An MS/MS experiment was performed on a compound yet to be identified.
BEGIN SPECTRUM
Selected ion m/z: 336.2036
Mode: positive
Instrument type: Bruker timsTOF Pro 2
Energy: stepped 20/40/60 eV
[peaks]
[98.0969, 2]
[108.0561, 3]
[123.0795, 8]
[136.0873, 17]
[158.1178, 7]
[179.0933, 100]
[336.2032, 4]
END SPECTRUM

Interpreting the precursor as [M+H]+ gives M = 336.2036 - 1.0073, i.e. 335.1963 Da.
Considering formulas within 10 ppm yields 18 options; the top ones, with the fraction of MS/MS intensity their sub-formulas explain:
C16H25N5O3 +1.7 ppm, 100%
C14H30N3O4P -3.2 ppm, 85%
C14H22FN9 -5.7 ppm, 95%
C15H29NO7 +5.7 ppm, 80%
C16H25F4N3 -6.4 ppm, 95%
m/z 158.1178: C8H16NO2+ (C16H25N5O3); unassigned (C14H22FN9).
The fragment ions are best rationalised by C16H25N5O3 (delta +1.7 ppm, RDBE 7).
Here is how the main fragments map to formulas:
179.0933 C8H11N4O+, loss of C8H15NO2
158.1178 C8H16NO2+, loss of C8H10N4O
136.0873 C7H10N3+, loss of C9H16N2O3
123.0795 C8H11O+, loss of C8H15N5O2
108.0561 C5H6N3+, loss of C11H20N2O3
Fragments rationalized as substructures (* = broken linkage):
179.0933 *C(=O)NCCc1nnc2n1CCC2
158.1178 *N1CC(C)C(C)(C(=O)OC)C1
136.0873 *CCc1nnc2n1CCC2
108.0561 *c1nnc2n1CCC2
Note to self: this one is COC(=O)C1(C)CN(C(=O)NCCc2nnc3n2CCC3)CC1C, C16H25N5O3.
